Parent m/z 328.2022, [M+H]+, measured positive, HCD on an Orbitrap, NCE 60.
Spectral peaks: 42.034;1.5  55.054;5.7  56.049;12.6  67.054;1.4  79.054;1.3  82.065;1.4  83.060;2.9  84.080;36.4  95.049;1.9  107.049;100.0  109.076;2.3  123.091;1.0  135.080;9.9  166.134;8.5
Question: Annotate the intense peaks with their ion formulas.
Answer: 166.134 C9H16N3+; 135.080 C9H11O+; 107.049 C7H7O+; 84.080 C5H10N+; 56.049 C3H6N+
Question: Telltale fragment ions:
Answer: 107.049 = hydroxybenzyl; 84.080 = tetrahydropyridinium (piperidine type)
Question: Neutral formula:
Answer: C19H25N3O2
Question: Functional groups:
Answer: amide; benzene ring; piperidine; pyrazole
Question: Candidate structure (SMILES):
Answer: CCOc1ccc(CC(=O)N2CCC(c3ccnn3C)CC2)cc1
